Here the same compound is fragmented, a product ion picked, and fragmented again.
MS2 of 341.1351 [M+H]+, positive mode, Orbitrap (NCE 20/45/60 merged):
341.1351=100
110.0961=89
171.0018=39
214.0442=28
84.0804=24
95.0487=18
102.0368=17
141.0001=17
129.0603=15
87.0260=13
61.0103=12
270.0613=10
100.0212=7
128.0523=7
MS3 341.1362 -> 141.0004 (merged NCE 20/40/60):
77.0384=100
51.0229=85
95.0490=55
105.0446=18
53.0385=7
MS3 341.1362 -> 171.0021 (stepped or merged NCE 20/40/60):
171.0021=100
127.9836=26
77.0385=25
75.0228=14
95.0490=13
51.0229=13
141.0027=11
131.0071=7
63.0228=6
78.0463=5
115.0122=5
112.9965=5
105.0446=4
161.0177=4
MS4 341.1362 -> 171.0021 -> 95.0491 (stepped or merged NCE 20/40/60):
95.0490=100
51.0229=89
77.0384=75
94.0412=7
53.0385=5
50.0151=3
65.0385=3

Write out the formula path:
C16H25N2O2S2+ -(C10H20N2S)-> C6H5O2S+
C16H25N2O2S2+ -(C7H22O2S)-> C9H3N2S+
- Empirical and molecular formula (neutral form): C16H24N2O2S2
- Candidate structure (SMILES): O=S(=O)(c1ccccc1)N1CCCSCC1CN1CCCC1
